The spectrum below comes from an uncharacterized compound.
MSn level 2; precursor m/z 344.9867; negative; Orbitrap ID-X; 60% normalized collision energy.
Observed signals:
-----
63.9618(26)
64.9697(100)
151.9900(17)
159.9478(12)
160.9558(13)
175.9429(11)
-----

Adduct [M-H]- -> M = 344.9867 + 1.0073 = 345.9940 Da
The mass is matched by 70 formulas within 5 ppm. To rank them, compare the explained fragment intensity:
C12H12ClN2O4PS -1.2 ppm, 100%
C7H13Cl2N6O2PS +1.3 ppm, 100%
C13H12Cl2N2O3S -1.7 ppm, 100%
C16H7FO6S -2.2 ppm, 94%
Rather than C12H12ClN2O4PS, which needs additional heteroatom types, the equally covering C13H12Cl2N2O3S is selected (-1.7 ppm, RDBE 8).
Can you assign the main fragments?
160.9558 C6H3Cl2O-, loss of C7H8N2O2S
159.9478 C6H2Cl2O-, loss of C7H9N2O2S
64.9697 HO2S-, loss of C13H10Cl2N2O
63.9618 O2S-, loss of C13H11Cl2N2O
Fragment-to-structure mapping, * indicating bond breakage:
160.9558 *Oc1c(*)ccc(Cl)c1Cl
159.9478 *Oc1c(*)ccc(Cl)c1Cl
The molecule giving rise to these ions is Clc1c(Cl)ccc(S(=O)(=O)NCc2cccnc2)c1OC (C13H12Cl2N2O3S).
